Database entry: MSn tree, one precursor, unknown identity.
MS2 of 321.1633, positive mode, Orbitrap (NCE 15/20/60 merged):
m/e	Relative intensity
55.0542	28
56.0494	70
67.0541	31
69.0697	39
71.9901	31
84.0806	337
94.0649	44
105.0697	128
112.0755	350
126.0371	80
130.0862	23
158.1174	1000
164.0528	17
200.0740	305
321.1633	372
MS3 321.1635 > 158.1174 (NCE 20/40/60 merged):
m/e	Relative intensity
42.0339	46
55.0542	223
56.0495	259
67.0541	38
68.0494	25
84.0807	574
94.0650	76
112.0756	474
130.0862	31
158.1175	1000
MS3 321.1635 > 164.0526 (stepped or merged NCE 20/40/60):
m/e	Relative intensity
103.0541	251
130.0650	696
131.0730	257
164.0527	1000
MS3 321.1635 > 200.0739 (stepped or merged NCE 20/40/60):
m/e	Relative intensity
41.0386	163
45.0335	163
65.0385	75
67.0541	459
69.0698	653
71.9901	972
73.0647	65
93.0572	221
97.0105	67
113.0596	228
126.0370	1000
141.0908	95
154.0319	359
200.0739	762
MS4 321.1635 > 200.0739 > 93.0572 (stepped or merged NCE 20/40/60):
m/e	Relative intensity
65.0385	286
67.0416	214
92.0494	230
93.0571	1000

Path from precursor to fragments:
C17H25N2O2S+ -(C9H9NS)-> C8H16NO2+
C17H25N2O2S+ -(C8H15NO2)-> C9H10NS+
C17H25N2O2S+ -(C8H11N)-> C9H14NO2S+ -(C3H7O2S)-> C6H7N+
- How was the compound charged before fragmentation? [M+H]+
- State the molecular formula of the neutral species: C17H24N2O2S
- Structure, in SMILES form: CCOC(=O)C1CCN(C(=S)NCCc2ccccc2)CC1
